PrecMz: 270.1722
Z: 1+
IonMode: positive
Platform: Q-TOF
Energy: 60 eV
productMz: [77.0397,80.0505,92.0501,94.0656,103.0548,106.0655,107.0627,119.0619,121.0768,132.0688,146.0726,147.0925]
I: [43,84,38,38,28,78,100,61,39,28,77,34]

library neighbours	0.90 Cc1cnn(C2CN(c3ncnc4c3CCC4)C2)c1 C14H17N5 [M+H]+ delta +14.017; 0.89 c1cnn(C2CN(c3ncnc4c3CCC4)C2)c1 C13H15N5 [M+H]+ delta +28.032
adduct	[M+H]+
candidate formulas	C12H20FN5O (-1.0 ppm), C15H19N5 (+3.3 ppm), C9H21F2N5O2 (-5.2 ppm); 11 CHNOPSFCl formulas within 10 ppm
formula	C15H19N5
smiles	Cc1cc(C)n(C2CN(c3ncnc4c3CCC4)C2)n1
name	1-(1-{5H,6H,7H-cyclopenta[d]pyrimidin-4-yl}azetidin-3-yl)-3,5-dimethyl-1H-pyrazole
